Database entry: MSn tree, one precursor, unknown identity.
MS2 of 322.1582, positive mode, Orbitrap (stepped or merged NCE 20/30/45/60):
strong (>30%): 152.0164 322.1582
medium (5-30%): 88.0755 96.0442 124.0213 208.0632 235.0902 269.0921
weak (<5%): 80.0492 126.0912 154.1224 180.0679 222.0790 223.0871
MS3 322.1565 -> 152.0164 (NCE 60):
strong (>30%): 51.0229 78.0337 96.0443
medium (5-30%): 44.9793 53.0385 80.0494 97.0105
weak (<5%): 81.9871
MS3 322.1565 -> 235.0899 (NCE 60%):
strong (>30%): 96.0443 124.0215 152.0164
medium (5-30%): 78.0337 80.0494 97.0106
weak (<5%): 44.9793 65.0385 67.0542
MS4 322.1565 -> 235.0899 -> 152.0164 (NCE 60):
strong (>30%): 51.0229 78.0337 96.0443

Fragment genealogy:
C16H24N3O2S+ -(C9H18N2O)-> C7H6NOS+
C16H24N3O2S+ -(C4H9NO)-> C12H15N2OS+ -(C5H9N)-> C7H6NOS+
Adduct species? [M+H]+
Top-ranked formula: C16H23N3O2S
Translate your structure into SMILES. CSc1ncccc1C(=O)NCC1(N2CCOCC2)CCC1
